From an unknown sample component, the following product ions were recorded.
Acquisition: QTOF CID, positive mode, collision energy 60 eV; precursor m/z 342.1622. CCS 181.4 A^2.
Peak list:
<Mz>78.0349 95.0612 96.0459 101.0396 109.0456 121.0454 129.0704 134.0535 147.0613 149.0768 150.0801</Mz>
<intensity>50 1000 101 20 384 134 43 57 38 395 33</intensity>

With [M+H]+ as the ion type, we get M = 342.1622 - 1.0073 = 341.1549.
Elemental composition C19H20FN3O2 (+2.8 ppm, RDBE 11), picked from 44 formulas within 10 ppm.
Candidate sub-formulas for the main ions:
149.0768 C10H10F+, loss of C9H11N3O2
134.0535 C9H7F+, loss of C10H14N3O2
129.0704 C10H9+, loss of C9H12FN3O2
121.0454 C8H6F+, loss of C11H15N3O2
109.0456 C7H6F+, loss of C12H15N3O2; fluorobenzyl
Fragment-to-structure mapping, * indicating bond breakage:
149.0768 *C1(c2cccc(F)c2)CCC1
129.0704 *c1cccc(C2(*)CCC2)c1
Record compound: 3-{[1-(3-fluorophenyl)cyclobutyl]formamido}-N-(pyridin-4-yl)propanamide [C19H20FN3O2] O=C(CCNC(=O)C1(c2cccc(F)c2)CCC1)Nc1ccncc1
